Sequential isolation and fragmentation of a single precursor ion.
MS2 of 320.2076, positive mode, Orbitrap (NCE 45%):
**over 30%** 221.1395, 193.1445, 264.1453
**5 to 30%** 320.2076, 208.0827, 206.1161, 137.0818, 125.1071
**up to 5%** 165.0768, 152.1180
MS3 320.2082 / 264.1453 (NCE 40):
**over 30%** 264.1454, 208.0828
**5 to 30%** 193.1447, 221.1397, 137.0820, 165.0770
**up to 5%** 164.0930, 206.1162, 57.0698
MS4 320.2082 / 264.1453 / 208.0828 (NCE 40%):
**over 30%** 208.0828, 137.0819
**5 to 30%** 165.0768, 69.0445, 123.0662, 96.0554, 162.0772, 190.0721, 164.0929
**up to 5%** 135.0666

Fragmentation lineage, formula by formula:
C16H26N5O2+, minus C4H8 gives C12H18N5O2+, minus C4H8 gives C8H10N5O2+
1. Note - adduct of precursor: [M+H]+
2. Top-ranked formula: C16H25N5O2
3. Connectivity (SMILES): CC(C)CN1CCn2c1nc1c2c(=O)n(CC(C)C)c(=O)n1C
